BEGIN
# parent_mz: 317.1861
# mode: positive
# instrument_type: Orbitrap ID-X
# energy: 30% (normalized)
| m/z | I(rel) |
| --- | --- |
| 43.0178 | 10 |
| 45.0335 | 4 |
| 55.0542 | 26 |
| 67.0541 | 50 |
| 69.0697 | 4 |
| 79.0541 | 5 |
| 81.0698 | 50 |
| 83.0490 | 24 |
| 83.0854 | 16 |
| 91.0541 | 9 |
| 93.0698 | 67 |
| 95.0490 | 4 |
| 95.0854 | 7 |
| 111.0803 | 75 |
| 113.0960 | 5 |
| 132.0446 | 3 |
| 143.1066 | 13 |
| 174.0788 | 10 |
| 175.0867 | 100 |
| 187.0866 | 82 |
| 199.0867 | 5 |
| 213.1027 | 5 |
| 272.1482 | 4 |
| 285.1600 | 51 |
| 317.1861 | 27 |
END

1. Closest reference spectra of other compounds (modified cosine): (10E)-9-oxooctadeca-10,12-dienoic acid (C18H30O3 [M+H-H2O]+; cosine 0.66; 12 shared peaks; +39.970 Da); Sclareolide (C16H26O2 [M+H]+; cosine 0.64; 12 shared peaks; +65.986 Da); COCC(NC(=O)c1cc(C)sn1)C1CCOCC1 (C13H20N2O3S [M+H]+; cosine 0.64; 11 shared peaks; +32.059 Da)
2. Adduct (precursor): [M+H]+
3. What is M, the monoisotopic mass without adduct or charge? 316.1787
4. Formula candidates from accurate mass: C18H24N2O3 (+0.4 ppm), C10H26ClFN6O2 (-0.5 ppm), C13H25ClN6O (+3.1 ppm), C15H25FN2O4 (-3.2 ppm); 14 CHNOPSFCl formulas within 5 ppm
5. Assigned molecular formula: C18H24N2O3
6. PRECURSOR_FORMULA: C18H25N2O3+
7. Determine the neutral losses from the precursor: CH4O (methanol) to 285.1600
8. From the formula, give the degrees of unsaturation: 8
9. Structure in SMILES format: COCC(Nc1ccc2nc(C3CC3)oc2c1)C1CCOCC1
